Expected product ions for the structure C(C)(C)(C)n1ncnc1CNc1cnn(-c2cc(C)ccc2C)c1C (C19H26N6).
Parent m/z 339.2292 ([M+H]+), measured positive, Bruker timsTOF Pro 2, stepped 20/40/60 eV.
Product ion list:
214.135[100] 339.230[89] 283.167[67] 146.097[29] 105.071[20] 201.127[17] 93.046[12] 197.108[12] 185.108[10] 187.122[10] 131.074[10] 186.105[9] 159.094[9] 266.141[9] 158.096[9] 173.108[8]
CCS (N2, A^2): 190.0
